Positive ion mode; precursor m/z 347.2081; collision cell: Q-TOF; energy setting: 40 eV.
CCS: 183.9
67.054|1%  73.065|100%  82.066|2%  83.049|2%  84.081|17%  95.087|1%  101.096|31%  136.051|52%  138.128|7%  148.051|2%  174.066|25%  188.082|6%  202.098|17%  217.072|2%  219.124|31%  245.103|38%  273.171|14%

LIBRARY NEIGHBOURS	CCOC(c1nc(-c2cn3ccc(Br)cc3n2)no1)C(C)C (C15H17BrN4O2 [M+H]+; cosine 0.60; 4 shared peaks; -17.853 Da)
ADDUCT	[M+H]+
FORMULA	C18H26N4O3
FRAGMENTS	245.103 C12H13N4O2+; 219.124 C11H15N4O+; 136.051 C6H6N3O+; 101.096 C6H13O+; 73.065 C4H9O+
SMILES	CCOC(C(=O)N1CCC(n2c(=O)[nH]c3cccnc32)CC1)C(C)C
NAME	3-[1-(2-ethoxy-3-methylbutanoyl)piperidin-4-yl]-1H,2H,3H-imidazo[4,5-b]pyridin-2-one
